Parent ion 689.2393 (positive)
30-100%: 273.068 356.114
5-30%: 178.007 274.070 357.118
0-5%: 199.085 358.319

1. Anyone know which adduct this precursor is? [2M+Na]+
2. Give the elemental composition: C15H19N5O2S
3. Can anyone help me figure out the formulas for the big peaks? 199.085 C10H12N2NaO+
4. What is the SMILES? Cc1ccc(NC(=O)CN(C)C(=O)CSc2nncn2C)cc1
5. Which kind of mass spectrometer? Bruker timsTOF Pro 2
6. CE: 60 eV
7. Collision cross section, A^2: 241.4
